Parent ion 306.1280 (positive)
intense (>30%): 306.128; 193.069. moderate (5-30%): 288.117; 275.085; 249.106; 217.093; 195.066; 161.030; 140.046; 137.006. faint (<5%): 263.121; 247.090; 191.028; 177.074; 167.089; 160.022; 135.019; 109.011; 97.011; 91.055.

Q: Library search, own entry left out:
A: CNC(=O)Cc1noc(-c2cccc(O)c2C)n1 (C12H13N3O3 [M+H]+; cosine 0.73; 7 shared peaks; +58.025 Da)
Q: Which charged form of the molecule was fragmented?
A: [M+H]+
Q: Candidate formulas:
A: C8H19N9S2 (+0.8 ppm), C10H14F3N7O (-1.5 ppm), C15H19N3O2S (+3.0 ppm); 41 CHNOPSFCl formulas within 10 ppm
Q: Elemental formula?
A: C15H19N3O2S
Q: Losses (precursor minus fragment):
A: H2O (water) to 288.117; CH5N (methylamine) to 275.085
Q: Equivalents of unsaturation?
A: 8
Q: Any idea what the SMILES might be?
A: CNC(=O)Cc1noc(-c2cc3c(s2)CCC(C)(C)C3)n1
Q: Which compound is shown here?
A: 2-[5-(5,5-dimethyl-4,5,6,7-tetrahydro-1-benzothiophen-2-yl)-1,2,4-oxadiazol-3-yl]-N-methylacetamide
Q: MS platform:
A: Bruker timsTOF Pro 2
Q: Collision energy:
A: stepped 20/40/60 eV
Q: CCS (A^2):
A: 174.7
